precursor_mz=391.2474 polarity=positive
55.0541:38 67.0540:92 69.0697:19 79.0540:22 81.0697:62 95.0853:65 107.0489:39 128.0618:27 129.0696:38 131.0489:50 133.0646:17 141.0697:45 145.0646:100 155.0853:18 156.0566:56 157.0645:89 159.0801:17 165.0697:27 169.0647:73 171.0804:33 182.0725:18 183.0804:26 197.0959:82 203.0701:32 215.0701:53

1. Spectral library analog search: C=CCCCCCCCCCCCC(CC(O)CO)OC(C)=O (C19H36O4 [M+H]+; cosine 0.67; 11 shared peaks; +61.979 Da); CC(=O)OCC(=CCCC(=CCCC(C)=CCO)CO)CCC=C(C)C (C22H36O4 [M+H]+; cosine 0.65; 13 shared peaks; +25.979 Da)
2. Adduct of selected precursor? [M+H]+
3. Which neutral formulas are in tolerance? C23H34O5 (-1.3 ppm), C18H34F4O4 (+2.1 ppm), C20H35FO6 (-4.2 ppm), C11H32ClFN10O2 (+4.9 ppm); 19 CHNOPSFCl formulas within 5 ppm
4. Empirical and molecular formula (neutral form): C23H34O5
5. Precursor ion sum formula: C23H35O5+
6. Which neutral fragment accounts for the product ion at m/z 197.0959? C9H22O4
7. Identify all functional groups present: carboxylic acid, alcohol, benzene ring
8. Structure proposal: CCCCCC(O)CCC1C(O)CC2Cc3c(cccc3OCC(=O)O)CC21
9. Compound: Treprostinil
10. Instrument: Orbitrap ID-X
11. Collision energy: 60% (normalized)
